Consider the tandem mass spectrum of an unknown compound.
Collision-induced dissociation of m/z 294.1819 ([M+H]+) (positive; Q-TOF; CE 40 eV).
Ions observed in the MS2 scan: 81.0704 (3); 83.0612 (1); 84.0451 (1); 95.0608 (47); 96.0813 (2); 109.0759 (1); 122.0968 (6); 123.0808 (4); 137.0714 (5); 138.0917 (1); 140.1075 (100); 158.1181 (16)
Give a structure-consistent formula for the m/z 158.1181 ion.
C8H16NO2+
What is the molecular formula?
C15H23N3O3
Rings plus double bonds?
6
Structural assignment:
Cn1cc(CCC(=O)N2CCCCC2CCC(=O)O)cn1
